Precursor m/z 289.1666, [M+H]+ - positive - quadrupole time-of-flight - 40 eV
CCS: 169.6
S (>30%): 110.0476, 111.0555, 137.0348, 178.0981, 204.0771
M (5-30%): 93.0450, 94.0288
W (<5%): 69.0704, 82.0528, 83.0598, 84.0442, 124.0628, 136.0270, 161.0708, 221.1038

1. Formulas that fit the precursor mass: C15H20N4O2 (+2.4 ppm), C10H21ClN8 (+5.4 ppm), C10H20F4N4O (+6.9 ppm); 15 CHNOPSFCl formulas within 10 ppm
2. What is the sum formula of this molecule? C15H20N4O2
3. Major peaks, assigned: 221.1038 C10H13N4O2+; 204.0771 C10H10N3O2+; 178.0981 C9H12N3O+; 137.0348 C6H5N2O2+; 111.0555 C5H7N2O+; 110.0476 C5H6N2O+; 94.0288 C5H4NO+; 93.0450 C5H5N2+
4. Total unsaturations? 8
5. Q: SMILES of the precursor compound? CC1(NC(=O)Nc2ncccc2OCCCC#N)CCC1
